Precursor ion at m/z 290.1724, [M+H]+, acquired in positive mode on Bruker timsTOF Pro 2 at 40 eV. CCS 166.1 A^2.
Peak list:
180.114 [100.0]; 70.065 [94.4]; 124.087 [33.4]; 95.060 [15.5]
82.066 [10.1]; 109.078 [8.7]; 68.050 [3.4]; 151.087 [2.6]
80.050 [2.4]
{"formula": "C13H19N7O", "smiles": "C(C)c1nc(C2CCCN2Cc2nnnn2C2CC2)no1"}
